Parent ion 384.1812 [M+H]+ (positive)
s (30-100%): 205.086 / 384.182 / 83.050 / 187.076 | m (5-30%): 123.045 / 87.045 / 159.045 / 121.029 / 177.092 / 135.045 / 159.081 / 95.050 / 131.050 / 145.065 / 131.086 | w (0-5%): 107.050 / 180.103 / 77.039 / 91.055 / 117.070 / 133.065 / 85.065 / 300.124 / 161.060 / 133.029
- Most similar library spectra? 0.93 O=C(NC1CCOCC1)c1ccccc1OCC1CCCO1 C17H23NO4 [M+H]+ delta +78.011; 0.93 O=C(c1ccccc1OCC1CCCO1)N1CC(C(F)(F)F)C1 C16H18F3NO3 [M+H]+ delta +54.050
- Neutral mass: 383.1733
- Give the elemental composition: C22H25NO5
- Major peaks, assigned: 205.086 C12H13O3+, 187.076 C12H11O2+, 83.050 C5H7O+
- Deduced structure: CN(CC1COc2ccccc2O1)C(=O)c1ccccc1OCC1CCCO1
- Which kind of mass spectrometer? Bruker timsTOF Pro 2
- Collision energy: 20/40/60 eV combined
- Collision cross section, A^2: 184.5
